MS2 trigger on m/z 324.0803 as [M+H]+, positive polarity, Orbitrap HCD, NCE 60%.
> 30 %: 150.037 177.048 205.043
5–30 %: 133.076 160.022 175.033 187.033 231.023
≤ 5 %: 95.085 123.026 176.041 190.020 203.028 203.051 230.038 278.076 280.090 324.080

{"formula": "C17H13N3O2S", "name": "7,9-dimethyl-3-phenylpyrido[3',2':4,5]thieno[3,2-d]pyrimidine-2,4(1H,3H)-dione", "smiles": "Cc1cc(C)c2c(n1)sc1c(=O)n(-c3ccccc3)c(=O)[nH]c12"}
